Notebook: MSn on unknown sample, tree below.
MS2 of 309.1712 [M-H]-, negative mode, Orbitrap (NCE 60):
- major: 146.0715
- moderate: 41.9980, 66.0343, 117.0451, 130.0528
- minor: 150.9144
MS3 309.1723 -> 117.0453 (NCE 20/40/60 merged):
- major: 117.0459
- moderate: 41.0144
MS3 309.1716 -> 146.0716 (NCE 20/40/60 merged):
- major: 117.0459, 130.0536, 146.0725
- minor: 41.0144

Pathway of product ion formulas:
C18H21N4O- -(C11H16N2O)-> C7H5N2-
C18H21N4O- -(C10H13NO)-> C8H8N3-
FORMULA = C18H22N4O
NAME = N-(1H-benzimidazol-2-ylmethyl)-4-methyl-2-(1H-pyrrol-1-yl)pentanamide
SMILES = c1cccn1C(CC(C)C)C(=O)NCc1nc2ccccc2[nH]1
